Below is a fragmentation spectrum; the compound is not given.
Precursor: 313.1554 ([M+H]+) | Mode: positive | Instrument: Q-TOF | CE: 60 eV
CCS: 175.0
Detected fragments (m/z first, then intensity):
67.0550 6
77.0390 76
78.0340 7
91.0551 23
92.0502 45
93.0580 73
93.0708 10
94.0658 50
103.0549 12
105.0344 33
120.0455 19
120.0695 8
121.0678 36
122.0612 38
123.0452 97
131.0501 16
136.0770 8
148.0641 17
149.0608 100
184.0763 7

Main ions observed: 149.0608 C9H9O2+; 123.0452 C7H7O2+; 77.0390 C6H5+
Which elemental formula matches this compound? C18H20N2O3
Propose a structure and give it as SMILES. CCN(Cc1ccc2c(c1)OCCO2)C(=O)c1ccc(C)nc1
